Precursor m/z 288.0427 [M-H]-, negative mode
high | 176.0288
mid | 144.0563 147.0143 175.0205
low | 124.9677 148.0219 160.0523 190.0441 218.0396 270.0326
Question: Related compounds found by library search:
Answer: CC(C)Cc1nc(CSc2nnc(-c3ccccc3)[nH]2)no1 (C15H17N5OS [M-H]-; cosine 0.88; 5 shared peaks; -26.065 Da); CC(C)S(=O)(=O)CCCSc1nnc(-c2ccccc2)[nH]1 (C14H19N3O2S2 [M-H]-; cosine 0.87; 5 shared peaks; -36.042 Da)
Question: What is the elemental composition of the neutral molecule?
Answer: C11H10F3N3OS
Question: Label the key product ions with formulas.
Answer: 190.0441 C9H8N3S-, 176.0288 C8H6N3S-, 144.0563 C8H6N3-
Question: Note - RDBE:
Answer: 7
Question: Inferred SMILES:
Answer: OC(CSc1nnc(-c2ccccc2)[nH]1)C(F)(F)F
Question: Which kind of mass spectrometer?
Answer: Bruker timsTOF Pro 2
Question: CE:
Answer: 40 eV
Question: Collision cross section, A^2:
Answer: 157.1
